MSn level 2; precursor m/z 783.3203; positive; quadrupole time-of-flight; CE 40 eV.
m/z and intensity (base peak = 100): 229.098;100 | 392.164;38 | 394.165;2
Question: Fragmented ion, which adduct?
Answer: [2M+H]+
Question: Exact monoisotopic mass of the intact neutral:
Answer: 391.1566
Question: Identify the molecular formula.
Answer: C19H25N3O4S
Question: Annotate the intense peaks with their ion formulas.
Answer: 229.098 C13H13N2O2+
Question: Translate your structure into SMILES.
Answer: CC1CN(C(=O)c2ccc3c(c2)[nH]c(=O)n3C2CCCC2)CCS(=O)(=O)C1
